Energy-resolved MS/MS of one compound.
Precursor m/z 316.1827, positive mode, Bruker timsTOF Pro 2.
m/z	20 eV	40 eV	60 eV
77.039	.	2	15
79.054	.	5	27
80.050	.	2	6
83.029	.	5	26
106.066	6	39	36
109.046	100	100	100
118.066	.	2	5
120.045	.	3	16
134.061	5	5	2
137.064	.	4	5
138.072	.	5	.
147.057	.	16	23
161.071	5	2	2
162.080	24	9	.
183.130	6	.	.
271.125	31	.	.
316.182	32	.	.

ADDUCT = [M+H]+
FORMULA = C18H22FN3O
SMILES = c1(CN(C)C)ccc(CNC(=O)c2[nH]ccc2C2CC2)cc1F
